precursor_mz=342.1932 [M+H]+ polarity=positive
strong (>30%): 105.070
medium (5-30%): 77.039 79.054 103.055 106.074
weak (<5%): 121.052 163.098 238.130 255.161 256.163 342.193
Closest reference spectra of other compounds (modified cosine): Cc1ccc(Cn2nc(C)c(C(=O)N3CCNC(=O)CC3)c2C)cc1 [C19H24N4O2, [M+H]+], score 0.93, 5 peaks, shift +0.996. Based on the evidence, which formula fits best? C18H23N5O2. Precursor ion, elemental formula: C18H24N5O2+. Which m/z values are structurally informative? 77.039 = phenyl. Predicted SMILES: Cc1ccc(CN(CCO)C(=O)Nc2nn(C(C)C)cc2C#N)cc1. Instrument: Bruker timsTOF Pro 2. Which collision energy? stepped 20/40/60 eV. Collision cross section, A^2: 187.9.
